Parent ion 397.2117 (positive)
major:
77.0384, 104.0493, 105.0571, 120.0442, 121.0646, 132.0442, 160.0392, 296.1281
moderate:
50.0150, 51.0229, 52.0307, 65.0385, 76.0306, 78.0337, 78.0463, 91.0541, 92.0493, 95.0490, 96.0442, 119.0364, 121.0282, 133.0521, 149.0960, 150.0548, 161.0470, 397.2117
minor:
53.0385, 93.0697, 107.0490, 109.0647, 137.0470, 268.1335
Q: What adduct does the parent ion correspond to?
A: [M+H]+
Q: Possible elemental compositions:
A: C23H28N2O4 (-1.2 ppm), C18H28F4N2O3 (+2.1 ppm), C16H25FN8O3 (+2.7 ppm), C22H31F2O2P (+3.7 ppm), C24H24N6 (-4.6 ppm); 38 CHNOPSFCl formulas within 5 ppm
Q: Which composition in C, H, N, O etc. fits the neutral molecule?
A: C23H28N2O4
Q: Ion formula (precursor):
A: C23H29N2O4+
Q: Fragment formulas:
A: 296.1281 C18H18NO3+, 160.0392 C9H6NO2+, 132.0442 C8H6NO+, 121.0646 C8H9O+, 120.0442 C7H6NO+, 105.0571 C7H7N+, 104.0493 C7H6N+, 77.0384 C6H5+
Q: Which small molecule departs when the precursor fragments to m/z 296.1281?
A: C5H11NO
Q: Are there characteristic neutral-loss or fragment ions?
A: 91.0541 = benzyl/tropylium; 77.0384 = phenyl
Q: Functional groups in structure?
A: amide; benzene ring
Q: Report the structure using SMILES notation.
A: CC(C)c1ccccc1OCC(=O)Nc1ccc(C(=O)NCC2CCCO2)cc1
Q: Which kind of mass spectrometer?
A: Orbitrap ID-X, MSn scans merged into one pseudo-MS2
Q: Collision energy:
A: merged NCE 20/30/40/60
